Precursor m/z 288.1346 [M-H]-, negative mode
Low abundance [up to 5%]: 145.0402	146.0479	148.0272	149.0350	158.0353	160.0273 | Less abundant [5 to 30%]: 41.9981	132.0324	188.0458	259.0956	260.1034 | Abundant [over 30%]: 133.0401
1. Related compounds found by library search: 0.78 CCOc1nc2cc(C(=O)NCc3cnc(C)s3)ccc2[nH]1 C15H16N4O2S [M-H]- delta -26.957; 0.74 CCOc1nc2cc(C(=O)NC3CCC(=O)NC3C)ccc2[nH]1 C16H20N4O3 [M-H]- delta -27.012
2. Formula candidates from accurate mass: C11H23F3NO2P (+0.1 ppm), C12H23ClF3NO (-0.5 ppm), C15H19N3O3 (-2.6 ppm); 10 CHNOPSFCl formulas within 5 ppm
3. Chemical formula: C15H19N3O3
4. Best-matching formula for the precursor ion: C15H18N3O3-
5. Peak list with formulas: 259.0956 C13H13N3O3-, 133.0401 C7H5N2O-, 132.0324 C7H4N2O-
6. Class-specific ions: 41.9981 = cyanate
7. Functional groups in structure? amide; benzene ring; imidazole
8. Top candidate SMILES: C1COC(CNC(=O)c2ccc3nc(OCC)[nH]c3c2)C1
9. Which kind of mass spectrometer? Orbitrap ID-X
10. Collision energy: NCE 60%
